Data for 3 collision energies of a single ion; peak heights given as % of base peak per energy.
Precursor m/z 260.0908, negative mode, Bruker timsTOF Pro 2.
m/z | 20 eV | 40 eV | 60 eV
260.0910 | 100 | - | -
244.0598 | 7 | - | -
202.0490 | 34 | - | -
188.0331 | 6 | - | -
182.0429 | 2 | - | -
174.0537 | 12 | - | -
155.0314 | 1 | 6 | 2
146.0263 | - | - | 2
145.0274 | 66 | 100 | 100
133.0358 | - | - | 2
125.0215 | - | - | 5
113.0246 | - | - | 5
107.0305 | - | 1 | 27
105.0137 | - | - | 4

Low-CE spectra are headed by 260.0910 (C12H13F3NO2-); high-CE spectra are headed by 145.0274 (C7H4F3-).
1. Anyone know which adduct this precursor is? [M-H]-
2. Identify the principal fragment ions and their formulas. 202.0490 C9H7F3NO-, 174.0537 C8H7F3N-, 145.0274 C7H4F3-, 107.0305 C7H4F-
3. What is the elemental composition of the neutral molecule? C12H14F3NO2
4. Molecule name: N-(2-hydroxy-2-methylpropyl)-4-(trifluoromethyl)benzamide
5. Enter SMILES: CC(C)(O)CNC(=O)c1ccc(C(F)(F)F)cc1
